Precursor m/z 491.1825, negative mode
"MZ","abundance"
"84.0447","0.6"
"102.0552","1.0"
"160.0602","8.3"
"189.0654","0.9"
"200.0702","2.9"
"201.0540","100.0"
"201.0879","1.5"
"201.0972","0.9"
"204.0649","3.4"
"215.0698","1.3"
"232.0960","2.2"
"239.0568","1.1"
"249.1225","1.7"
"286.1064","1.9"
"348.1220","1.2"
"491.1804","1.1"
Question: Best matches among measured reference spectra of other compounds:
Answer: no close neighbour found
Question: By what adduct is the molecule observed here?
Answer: [M-H]-
Question: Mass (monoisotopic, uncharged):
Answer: 492.1897
Question: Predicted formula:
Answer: C27H28N2O7
Question: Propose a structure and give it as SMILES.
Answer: c1cc2c3c(c(=O)oc2cc1OCC(=O)NC(Cc1ccccc1)C(=O)NCCCC(=O)O)CCC3
Question: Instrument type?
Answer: Orbitrap ID-X
Question: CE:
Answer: 30% (normalized)
